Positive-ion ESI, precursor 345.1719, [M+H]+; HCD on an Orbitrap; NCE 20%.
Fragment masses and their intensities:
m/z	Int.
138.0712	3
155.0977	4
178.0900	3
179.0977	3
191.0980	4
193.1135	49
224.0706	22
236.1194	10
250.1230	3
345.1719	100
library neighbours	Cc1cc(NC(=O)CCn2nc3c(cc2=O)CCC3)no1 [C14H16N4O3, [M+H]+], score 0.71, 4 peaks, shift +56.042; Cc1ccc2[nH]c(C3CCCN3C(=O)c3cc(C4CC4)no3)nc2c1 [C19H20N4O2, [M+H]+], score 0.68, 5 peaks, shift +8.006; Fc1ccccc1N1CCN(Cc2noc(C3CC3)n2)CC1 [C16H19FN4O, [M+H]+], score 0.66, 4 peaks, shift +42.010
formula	C18H21FN4O2
smiles	CC(=NNC(=O)CN1CCN(c2ccc(F)cc2)CC1)c1ccco1
name	2-[4-(4-fluorophenyl)-1-piperazinyl]-N'-[1-(2-furyl)ethylidene]acetohydrazide
